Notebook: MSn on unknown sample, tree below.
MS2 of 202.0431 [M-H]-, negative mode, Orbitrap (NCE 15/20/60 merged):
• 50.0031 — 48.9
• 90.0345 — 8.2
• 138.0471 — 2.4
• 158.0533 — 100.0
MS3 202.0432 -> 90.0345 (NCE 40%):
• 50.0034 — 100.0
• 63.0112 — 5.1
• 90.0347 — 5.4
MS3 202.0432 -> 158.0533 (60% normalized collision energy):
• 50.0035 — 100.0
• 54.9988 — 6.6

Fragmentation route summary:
C7H6F2N3O2- -(CO2)-> C6H6F2N3-
FORMULA	C7H7F2N3O2
SMILES	O=C(O)c1nnn(C2CC2)c1C(F)F
